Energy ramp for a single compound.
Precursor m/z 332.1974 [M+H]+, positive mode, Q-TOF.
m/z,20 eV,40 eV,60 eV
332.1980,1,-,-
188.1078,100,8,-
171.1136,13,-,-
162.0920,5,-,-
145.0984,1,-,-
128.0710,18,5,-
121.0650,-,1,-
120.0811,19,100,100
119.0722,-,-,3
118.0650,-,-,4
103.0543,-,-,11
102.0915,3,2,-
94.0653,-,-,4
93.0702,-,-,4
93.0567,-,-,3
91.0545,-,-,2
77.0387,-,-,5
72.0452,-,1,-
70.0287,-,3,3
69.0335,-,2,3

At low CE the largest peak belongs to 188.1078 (C12H14NO+); by high CE, 120.0811 (C8H10N+) is largest.
Which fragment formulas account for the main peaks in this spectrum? 188.1078 C12H14NO+, 171.1136 C8H15N2O2+, 128.0710 C6H10NO2+, 120.0811 C8H10N+, 103.0543 C8H7+. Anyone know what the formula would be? C18H25N3O3. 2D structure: CC(NC(=O)N1CCOCC1C)c1ccc(NC(=O)C2CC2)cc1.
